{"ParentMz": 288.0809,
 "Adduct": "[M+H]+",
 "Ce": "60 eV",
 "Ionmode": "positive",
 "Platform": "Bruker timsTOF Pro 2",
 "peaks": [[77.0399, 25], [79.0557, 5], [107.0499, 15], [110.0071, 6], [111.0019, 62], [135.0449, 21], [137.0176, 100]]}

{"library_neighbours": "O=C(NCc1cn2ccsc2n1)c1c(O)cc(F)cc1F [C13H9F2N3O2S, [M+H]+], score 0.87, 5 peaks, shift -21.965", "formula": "C14H13N3O2S", "precursor_ion": "C14H14N3O2S+", "fragments": "137.0176 C6H5N2S+; 135.0449 C8H7O2+; 107.0499 C7H7O+; 79.0557 C6H7+; 77.0399 C6H5+", "diagnostic_ions": "77.0399 = phenyl", "smiles": "Cc1ccc(C(=O)NCc2cn3ccsc3n2)c(O)c1", "name": "2-hydroxy-N-({imidazo[2,1-b][1,3]thiazol-6-yl}methyl)-4-methylbenzamide"}
